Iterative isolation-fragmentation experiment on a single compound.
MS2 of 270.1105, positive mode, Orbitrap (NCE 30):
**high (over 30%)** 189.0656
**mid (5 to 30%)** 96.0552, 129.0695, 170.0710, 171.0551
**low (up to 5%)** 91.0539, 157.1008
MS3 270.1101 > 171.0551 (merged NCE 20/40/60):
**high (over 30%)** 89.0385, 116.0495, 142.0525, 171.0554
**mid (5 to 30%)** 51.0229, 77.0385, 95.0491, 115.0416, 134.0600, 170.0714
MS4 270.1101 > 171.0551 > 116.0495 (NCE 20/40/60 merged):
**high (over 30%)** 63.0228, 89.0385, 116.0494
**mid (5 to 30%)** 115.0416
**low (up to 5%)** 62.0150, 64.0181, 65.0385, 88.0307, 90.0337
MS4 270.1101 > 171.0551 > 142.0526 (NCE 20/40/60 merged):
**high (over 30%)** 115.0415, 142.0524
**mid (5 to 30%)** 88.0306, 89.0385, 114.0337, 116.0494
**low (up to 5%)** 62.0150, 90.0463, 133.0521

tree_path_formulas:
C12H12N7O+ -(C2H5N5)-> C10H7N2O+ -(C2HNO)-> C8H6N+
C12H12N7O+ -(C2H5N5)-> C10H7N2O+ -(CHO)-> C9H6N2+
{"adduct": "[M+H]+", "formula": "C12H11N7O", "smiles": "O=C(NCc1nn[nH]n1)c1ccn(-c2ccccc2)n1"}
